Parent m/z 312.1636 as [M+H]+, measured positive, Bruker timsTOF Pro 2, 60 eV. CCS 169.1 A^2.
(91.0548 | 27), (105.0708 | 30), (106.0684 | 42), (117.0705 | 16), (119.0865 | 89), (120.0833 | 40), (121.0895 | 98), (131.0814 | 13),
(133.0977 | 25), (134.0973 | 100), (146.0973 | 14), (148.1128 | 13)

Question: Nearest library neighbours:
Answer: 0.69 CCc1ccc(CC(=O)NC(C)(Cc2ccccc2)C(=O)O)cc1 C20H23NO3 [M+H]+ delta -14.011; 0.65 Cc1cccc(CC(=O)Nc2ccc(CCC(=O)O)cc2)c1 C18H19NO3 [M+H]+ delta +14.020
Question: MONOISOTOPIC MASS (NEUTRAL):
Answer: 311.1555
Question: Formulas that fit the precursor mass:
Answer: C9H25N7OS2 (+0.4 ppm), C16H25NO3S (+2.6 ppm), C9H19F6N5 (+6.0 ppm), C11H23F2N5OS (-9.0 ppm); 23 CHNOPSFCl formulas within 10 ppm
Question: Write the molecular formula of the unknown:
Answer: C16H25NO3S
Question: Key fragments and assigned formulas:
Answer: 148.1128 C10H14N+; 146.0973 C10H12N+; 134.0973 C9H12N+; 121.0895 C8H11N+; 119.0865 C9H11+; 117.0705 C9H9+; 105.0708 C8H9+; 91.0548 C7H7+
Question: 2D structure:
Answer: CCN(C(=O)C(C)S(=O)(=O)C(C)C)c1cc(C)cc(C)c1
